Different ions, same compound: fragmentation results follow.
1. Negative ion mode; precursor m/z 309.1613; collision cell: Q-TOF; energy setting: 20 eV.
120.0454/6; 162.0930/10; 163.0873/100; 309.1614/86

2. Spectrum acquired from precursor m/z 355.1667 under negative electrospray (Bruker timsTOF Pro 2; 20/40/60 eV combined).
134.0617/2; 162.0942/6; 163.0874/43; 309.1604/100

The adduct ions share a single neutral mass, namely 310.1686 from 309.1613 as [M-H]-, 310.1685 from 355.1667 as [M+HCOO]-.
- What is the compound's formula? C19H22N2O2
- Which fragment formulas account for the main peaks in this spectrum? from the [M+HCOO]- precursor, 309.1604 C19H21N2O2-, 163.0874 C9H11N2O-, 162.0942 C10H12NO-
- Connectivity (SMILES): CC(CC(=O)NCCNC(=O)c1ccccc1)c1ccccc1
